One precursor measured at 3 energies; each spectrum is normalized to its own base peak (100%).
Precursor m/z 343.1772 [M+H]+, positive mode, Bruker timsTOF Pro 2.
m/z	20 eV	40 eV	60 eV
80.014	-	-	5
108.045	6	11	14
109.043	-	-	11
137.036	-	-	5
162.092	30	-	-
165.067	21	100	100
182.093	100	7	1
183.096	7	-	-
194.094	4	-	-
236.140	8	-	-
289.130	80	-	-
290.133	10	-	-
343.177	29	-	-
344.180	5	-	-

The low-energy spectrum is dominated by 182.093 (C8H12N3O2+), the high-energy spectrum by 165.067 (C8H9N2O2+).
FRAGMENTS	289.130 C14H17N4O3+; 182.093 C8H12N3O2+; 165.067 C8H9N2O2+; 162.092 C10H12NO+; 108.045 C6H6NO+
FORMULA	C18H22N4O3
NAME	N-{[6-(cyclopropylmethoxy)pyridin-3-yl]methyl}-3-methyl-5H,6H,7H-pyrazolo[3,2-b][1,3]oxazine-2-carboxamide
SMILES	Cc1c(C(=O)NCc2ccc(OCC3CC3)nc2)nn2c1OCCC2
